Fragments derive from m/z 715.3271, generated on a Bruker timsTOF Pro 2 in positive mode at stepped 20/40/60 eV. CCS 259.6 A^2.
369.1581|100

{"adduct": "[2M+Na]+", "neutral_mass": "346.1681", "formula": "C22H22N2O2"}
